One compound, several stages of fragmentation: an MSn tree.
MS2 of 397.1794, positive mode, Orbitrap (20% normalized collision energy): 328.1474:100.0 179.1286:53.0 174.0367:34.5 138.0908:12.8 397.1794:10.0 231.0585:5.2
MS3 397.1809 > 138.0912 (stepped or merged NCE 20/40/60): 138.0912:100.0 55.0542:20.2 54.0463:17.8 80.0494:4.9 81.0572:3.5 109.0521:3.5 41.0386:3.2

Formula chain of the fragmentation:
C20H25N6OS+ -(C12H13N5S)-> C8H12NO+
{"adduct": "[M+H]+", "formula": "C20H24N6OS", "smiles": "O=C(CN1CCC(Cn2ccnn2)CC1)NC(c1ccccc1)c1nccs1"}
